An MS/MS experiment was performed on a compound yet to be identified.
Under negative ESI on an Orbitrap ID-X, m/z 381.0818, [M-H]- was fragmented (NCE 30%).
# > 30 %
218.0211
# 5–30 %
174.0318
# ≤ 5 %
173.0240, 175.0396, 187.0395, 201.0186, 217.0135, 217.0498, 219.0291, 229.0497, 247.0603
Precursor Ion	C17H17O10-
Formula	C17H18O10
Groups	carboxylic acid; phenol; alcohol; glycoside; benzene ring
Smiles	OC1C(Oc2c(C(=O)O)cc(O)c3cccc(O)c23)OC(CO)C(O)C1O
